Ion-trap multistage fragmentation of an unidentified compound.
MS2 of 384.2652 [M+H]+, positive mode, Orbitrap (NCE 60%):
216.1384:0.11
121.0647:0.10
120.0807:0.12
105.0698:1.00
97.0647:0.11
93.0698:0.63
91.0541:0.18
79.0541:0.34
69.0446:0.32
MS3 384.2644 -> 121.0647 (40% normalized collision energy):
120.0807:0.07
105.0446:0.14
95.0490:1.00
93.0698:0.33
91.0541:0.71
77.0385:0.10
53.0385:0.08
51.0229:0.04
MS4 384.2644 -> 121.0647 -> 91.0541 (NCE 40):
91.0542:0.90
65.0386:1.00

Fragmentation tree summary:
C23H34N3O2+ -(C15H25N3O)-> C8H9O+ -(CH2O)-> C7H7+
Question: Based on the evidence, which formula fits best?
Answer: C23H33N3O2
Question: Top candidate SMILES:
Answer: OC1CC(Cn2cccn2)CC1NCc1ccccc1COC1CCCCC1
Question: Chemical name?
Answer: rac-(1R,2R)-2-[({2-[(cyclohexyloxy)methyl]phenyl}methyl)amino]-4-[(1H-pyrazol-1-yl)methyl]cyclopentan-1-ol
